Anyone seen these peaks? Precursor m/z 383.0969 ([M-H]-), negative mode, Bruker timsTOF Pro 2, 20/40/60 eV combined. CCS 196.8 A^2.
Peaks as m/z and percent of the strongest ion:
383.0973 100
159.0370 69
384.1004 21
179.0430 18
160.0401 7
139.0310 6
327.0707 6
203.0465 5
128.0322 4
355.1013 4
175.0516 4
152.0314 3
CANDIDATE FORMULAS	C19H14F2N4O3 (+2.0 ppm), C17H19F2N2O4P (-2.3 ppm), C14H14F6N4O2 (+5.4 ppm), C10H17F5N4O6 (-6.9 ppm), C13H18F6O6 (+8.9 ppm); 165 CHNOPSFCl formulas within 10 ppm
FORMULA	C19H14F2N4O3
SMILES	c1cn(-c2ccc(F)cc2F)nc1C(=O)Nc1ccc2c(c1)NC(=O)C(C)O2
